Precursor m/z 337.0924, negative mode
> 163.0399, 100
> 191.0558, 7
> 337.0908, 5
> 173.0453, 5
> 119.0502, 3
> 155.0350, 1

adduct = [M-H]-
candidate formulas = C16H18O8 (-1.5 ppm), C15H21F3OS2 (+3.2 ppm), C13H24ClN2O2PS (+3.6 ppm), C10H14ClF3N8 (+4.4 ppm); 41 CHNOPSFCl formulas within 5 ppm
formula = C16H18O8
neutral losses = C9H6O2 (a coumaroyl unit) to 191.0558
rdbe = 8
class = Alcohols and polyols
np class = Shikimates and Phenylpropanoids; Phenylpropanoids (C6-C3)
smiles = O=C(C=Cc1ccc(O)cc1)OC1CC(O)(C(=O)O)CC(O)C1O
name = 3-p-coumaroylquinic acid
reported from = Prunus avium, Hypericum perforatum and others
instrument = Orbitrap ID-X
collision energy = 20% (normalized)
